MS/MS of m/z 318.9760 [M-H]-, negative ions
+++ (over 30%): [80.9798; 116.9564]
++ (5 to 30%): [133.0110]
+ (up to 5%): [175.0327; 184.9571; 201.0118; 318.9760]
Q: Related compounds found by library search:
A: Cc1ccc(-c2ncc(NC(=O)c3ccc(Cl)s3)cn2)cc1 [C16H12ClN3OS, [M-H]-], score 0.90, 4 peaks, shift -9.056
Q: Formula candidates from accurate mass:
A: C9H9ClF3O5P (+1.4 ppm), C14H3ClF6 (+1.7 ppm), C14H9ClN2OS2 (-3.8 ppm); 43 CHNOPSFCl formulas within 5 ppm
Q: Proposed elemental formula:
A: C14H9ClN2OS2
Q: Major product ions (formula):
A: 116.9564 C4H2ClS-; 80.9798 C4HS-
Q: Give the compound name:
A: 5-chloro-N-(4-phenyl-1,3-thiazol-2-yl)thiophene-2-carboxamide
Q: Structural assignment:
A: c1cccc(-c2csc(NC(=O)c3ccc(Cl)s3)n2)c1
Q: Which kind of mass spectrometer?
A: Orbitrap ID-X
Q: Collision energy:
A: NCE 45%
